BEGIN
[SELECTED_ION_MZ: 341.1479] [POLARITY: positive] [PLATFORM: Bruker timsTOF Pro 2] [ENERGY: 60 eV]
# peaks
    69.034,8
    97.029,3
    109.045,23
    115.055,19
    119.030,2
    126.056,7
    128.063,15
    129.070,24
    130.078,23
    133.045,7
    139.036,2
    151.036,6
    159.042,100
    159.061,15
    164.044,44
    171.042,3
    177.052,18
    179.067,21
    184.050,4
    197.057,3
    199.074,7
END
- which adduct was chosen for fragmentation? [M+H]+
- How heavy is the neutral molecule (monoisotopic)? 340.1399
- MolecularFormula: C17H19F3N2O2
- Identify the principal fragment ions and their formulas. 159.042 C8H6F3+, 130.078 C10H10+, 129.070 C10H9+
- Propose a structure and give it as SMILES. CNC(=O)C1(C(=O)NC2CC(c3ccc(C(F)(F)F)cc3)C2)CC1
